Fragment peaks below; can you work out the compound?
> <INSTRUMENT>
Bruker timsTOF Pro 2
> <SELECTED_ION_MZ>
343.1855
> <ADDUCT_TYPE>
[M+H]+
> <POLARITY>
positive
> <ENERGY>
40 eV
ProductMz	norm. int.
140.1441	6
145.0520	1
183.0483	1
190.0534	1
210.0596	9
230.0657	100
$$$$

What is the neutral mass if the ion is [M+H]+? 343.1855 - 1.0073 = 342.1782 Da.
Exam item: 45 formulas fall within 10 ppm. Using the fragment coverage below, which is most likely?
C15H21F3N6 +0.7 ppm, 99%
C17H27FN2O2S +1.5 ppm, 99%
C14H28F2N2O3S -1.9 ppm, 99%
C12H22F4N6O -2.6 ppm, 99%
C12H28ClFN6S +4.0 ppm, 99%
Result: C15H21F3N6 (+0.7 ppm, RDBE 7). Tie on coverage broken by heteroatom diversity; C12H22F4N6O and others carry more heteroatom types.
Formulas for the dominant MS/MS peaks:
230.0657 C8H7F3N5+, loss of C7H15N
210.0596 C8H6F2N5+, loss of C7H16FN
140.1441 C9H18N+, loss of C6H4F3N5
Which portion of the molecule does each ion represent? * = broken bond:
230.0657 *CCNc1nc(C(F)(F)F)nc2[nH]cnc12
140.1441 *CCN1CCCCC1CC
With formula C15H21F3N6, the structure that explains the spectrum is CCC1CCCCN1CCNc1nc(C(F)(F)F)nc2[nH]cnc12.
